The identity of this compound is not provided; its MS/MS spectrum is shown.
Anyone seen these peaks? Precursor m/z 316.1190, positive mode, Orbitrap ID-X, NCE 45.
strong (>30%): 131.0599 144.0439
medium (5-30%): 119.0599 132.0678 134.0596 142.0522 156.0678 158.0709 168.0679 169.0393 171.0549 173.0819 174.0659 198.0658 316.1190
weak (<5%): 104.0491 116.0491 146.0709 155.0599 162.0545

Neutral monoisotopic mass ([M+H]+): 316.1190 - 1.0073 = 315.1117 Da
Entry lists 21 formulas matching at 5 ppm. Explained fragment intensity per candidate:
C18H13N5O -0.9 ppm, 99%
C10H17N7O3S +1.2 ppm, 93%
C10H15ClFN9 -1.8 ppm, 90%
C15H14FN5O2 -4.5 ppm, 100%
Result: C18H13N5O (-0.9 ppm, RDBE 15). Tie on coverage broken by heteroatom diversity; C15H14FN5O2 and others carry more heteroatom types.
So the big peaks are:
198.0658 C11H8N3O+, loss of C7H6N2
173.0819 C9H9N4+, loss of C9H5NO
169.0393 C10H5N2O+, loss of C8H9N3
158.0709 C9H8N3+, loss of C9H6N2O
132.0678 C8H8N2+, loss of C10H6N3O
131.0599 C8H7N2+, loss of C10H7N3O
119.0599 C7H7N2+, loss of C11H7N3O
The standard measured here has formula C18H13N5O and structure c1cc(-c2nc(Cn3cnc4ccccc43)no2)c2[nH]ccc2c1.
